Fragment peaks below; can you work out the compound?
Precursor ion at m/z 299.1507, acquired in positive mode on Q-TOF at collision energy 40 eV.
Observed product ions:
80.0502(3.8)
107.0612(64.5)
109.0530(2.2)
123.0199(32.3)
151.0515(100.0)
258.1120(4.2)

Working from [M+H]+: M = 299.1507 - 1.0073 = 298.1434 Da.
Entry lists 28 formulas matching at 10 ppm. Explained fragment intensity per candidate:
C8H20ClFN8O +0.5 ppm, 100%
C16H18N4O2 +1.5 ppm, 100%
C13H19FN4O3 -2.3 ppm, 100%
C14H23N2O3P -4.0 ppm, 100%
C15H23ClN2O2 -4.6 ppm, 100%
Candidate C16H18N4O2 preferred (+1.5 ppm, RDBE 10); candidates such as C13H19FN4O3 achieve the same coverage only with more heteroatom kinds.
MS2 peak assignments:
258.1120 C13H14N4O2+, loss of C3H5
151.0515 C7H7N2O2+, loss of C9H12N2
123.0199 C5H3N2O2+, loss of C11H16N2
107.0612 C6H7N2+, loss of C10H12N2O2
80.0502 C5H6N+, loss of C11H13N3O2
These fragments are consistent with N-[1-(pyridin-4-yl)but-3-en-1-yl]-5H,6H,7H-pyrazolo[3,2-b][1,3]oxazine-3-carboxamide, C16H18N4O2 (C=CCC(NC(=O)c1cnn2c1OCCC2)c1ccncc1).
